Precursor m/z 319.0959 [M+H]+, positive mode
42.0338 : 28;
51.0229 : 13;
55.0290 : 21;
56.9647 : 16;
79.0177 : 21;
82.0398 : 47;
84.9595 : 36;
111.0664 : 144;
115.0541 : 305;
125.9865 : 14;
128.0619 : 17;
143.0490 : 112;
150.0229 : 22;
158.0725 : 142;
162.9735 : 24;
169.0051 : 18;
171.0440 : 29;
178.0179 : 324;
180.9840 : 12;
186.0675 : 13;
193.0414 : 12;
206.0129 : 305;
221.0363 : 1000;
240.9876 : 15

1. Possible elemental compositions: C15H15ClN4O2 (+0.8 ppm), C10H20F2N2O3S2 (+0.9 ppm), C15H14F4O3 (+2.3 ppm), C21H15FS (+2.4 ppm), C13H11FN6O3 (+3.0 ppm); 37 CHNOPSFCl formulas within 5 ppm
2. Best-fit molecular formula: C15H15ClN4O2
3. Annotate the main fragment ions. 221.0363 C12H10ClO2+; 206.0129 C11H7ClO2+; 178.0179 C10H7ClO+; 143.0490 C10H7O+; 111.0664 C4H7N4+
4. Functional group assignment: methoxy; benzene ring; furan; aryl chloride
5. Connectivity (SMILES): c1(CNc2n[nH]c(C)n2)ccc(-c2ccc(OC)c(Cl)c2)o1
6. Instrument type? Orbitrap ID-X, MSn scans merged into one pseudo-MS2
7. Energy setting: stepped or merged NCE 15/20/40/60
